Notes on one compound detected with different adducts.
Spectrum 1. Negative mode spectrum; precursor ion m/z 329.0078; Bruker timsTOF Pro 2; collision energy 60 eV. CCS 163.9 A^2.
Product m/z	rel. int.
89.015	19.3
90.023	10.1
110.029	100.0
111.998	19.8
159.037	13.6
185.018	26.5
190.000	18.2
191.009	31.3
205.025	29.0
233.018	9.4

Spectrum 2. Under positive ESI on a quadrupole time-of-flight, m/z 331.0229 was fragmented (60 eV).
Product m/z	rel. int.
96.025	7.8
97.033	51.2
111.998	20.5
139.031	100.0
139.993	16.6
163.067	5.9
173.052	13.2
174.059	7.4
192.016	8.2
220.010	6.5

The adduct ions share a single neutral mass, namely 330.0151 from 329.0078 as [M-H]-; 330.0156 from 331.0229 as [M+H]+.
1. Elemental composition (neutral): C12H11FN2O4S2
2. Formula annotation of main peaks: from the [M-H]- precursor, 190.000 C6H8NO2S2-, 111.998 C5H4OS-, 90.023 C5H2N2-, 89.015 C5HN2-
3. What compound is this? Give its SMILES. COC(=O)c1scc(C)c1S(=O)(=O)Nc1ccncc1F
4. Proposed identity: methyl 3-[(3-fluoropyridin-4-yl)sulfamoyl]-4-methylthiophene-2-carboxylate
